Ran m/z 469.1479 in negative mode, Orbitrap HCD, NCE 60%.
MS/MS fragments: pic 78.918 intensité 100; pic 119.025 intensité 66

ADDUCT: [M+Cl]-
FORMULA: C21H27FN4O3S
SMILES: CC(C)S(=O)(=O)c1ccc(CC(=O)NCC2CCN(c3ncc(F)cn3)CC2)cc1
